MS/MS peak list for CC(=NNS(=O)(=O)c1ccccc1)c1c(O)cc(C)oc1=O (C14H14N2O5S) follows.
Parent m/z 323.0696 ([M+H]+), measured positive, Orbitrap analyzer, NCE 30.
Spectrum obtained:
                MZ  RelativeIntensity
-------------------------------------
          239.0484                 74
          182.0686                 48
          181.0608                 19
          167.0451                 15
          166.0498                100
          165.0659                 33
          165.0420                 35
          153.0545                 21
          141.0004                 45
          140.0580                 26
          124.0392                 12
          105.0446                  9
           95.0490                 18
           85.0283                 15
           69.0334                 25
